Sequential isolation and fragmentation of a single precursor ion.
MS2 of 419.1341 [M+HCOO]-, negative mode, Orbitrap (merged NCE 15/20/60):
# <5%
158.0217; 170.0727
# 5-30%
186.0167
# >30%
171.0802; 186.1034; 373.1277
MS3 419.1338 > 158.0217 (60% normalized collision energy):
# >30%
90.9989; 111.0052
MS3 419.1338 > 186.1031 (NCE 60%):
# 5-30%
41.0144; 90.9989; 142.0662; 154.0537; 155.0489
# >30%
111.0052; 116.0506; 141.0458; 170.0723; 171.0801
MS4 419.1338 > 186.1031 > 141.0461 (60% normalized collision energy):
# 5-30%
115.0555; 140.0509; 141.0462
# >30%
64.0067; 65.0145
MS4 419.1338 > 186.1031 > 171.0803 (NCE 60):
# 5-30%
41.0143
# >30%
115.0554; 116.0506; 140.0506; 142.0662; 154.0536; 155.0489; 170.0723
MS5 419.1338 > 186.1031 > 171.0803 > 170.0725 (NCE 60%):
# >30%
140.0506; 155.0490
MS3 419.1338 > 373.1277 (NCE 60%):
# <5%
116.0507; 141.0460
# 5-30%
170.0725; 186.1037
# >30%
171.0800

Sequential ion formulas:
C20H18F3N4O3- -(C13H15N3O3)-> C7H3F3N-
C20H18F3N4O3- -(C9H6F3NO3)-> C11H12N3- -(C2H7N)-> C9H5N2-
C20H18F3N4O3- -(C9H6F3NO3)-> C11H12N3- -(CH3)-> C10H9N3- -(H)-> C10H8N3-
C20H18F3N4O3- -(CH2O2)-> C19H16F3N4O-
Question: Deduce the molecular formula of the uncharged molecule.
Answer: C19H17F3N4O
Question: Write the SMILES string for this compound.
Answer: Cc1nn(C)c(NC(=O)NCc2cc(F)c(F)c(F)c2)c1-c1ccccc1
